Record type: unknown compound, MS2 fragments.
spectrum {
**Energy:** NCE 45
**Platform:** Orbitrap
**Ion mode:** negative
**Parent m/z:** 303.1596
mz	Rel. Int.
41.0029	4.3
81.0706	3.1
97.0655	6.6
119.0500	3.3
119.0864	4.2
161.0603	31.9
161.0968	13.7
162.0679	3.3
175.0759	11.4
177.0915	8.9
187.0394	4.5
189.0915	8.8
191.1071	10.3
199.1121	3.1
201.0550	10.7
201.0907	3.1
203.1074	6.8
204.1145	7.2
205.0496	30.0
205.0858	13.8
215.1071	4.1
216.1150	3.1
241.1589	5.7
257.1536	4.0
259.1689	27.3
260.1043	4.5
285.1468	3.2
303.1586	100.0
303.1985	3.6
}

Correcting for [M-H]-, the parent compound comes out at 303.1596 + 1.0073 = 304.1669 Da.
Exam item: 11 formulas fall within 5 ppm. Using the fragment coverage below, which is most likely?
C8H22F2N6O4 -0.6 ppm, 87%
C12H25N4O3P +1.5 ppm, 66%
C18H24O4 -1.9 ppm, 99%
Final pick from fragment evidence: C18H24O4, at -1.9 ppm, RDBE 7.
Fragment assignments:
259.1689 C17H23O2-, loss of carbon dioxide (CO2)
205.0858 C12H13O3-, loss of C6H10O
205.0496 C11H9O4-, loss of C7H14
201.0550 C12H9O3-, loss of C6H14O
175.0759 C11H11O2-, loss of C7H12O2
161.0968 C11H13O-, loss of C7H10O3
161.0603 C10H9O2-, loss of C8H14O2
Which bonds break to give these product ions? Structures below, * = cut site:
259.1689 *c1c(CC(*)CCC=CC)cc(O)c(CCCC)c1O
205.0858 *Cc1cc(O)c(CCCC)c(O)c1C(*)=O
161.0603 *c1cc(O)c(CCCC)c(O)c1*
NPClassifier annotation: Shikimates and Phenylpropanoids; Coumarins
Top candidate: (R)-7-butyl-6,8-dihydroxy-3-[(3E)-pent-3-en-1-yl]-3,4-dihydroisochromen-1-one, C18H24O4, SMILES CC=CCCC1Cc2cc(O)c(CCCC)c(O)c2C(=O)O1
